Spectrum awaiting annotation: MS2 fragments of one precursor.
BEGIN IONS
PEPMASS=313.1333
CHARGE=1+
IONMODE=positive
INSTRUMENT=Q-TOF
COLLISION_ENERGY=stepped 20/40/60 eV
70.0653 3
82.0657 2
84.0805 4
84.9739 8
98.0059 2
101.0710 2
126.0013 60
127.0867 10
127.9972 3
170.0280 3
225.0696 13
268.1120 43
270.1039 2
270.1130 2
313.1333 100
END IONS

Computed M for [M+H]+: 313.1333 - 1.0073 = 312.1260
10 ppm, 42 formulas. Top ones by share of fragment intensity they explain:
C13H17F5N2O -0.3 ppm, 48%
C11H14F2N8O +0.5 ppm, 50%
C13H20N4O3S +1.3 ppm, 88%
C11H19F3N4OS +9.2 ppm, 52%
Best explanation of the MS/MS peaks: C13H20N4O3S (+1.3 ppm, RDBE 6).
Identify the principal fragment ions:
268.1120 C12H18N3O2S+, loss of formamide (or NH3 + CO) (CH3NO)
225.0696 C10H13N2O2S+, loss of C3H8N2O
127.0867 C6H11N2O+, loss of C7H10N2O2S
126.0013 C5H4NOS+, loss of C8H17N3O2
84.0805 C5H10N+, loss of C8H11N3O3S
For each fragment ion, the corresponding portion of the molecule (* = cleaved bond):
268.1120 *CN(C)CC1CN(C(=O)c2csnc2C)CCO1
225.0696 *CC1CN(C(=O)c2csnc2C)CCO1
126.0013 *C(=O)c1csnc1C
Verdict: Cc1nscc1C(=O)N1CCOC(CN(C)CC(N)=O)C1 (formula C13H20N4O3S).
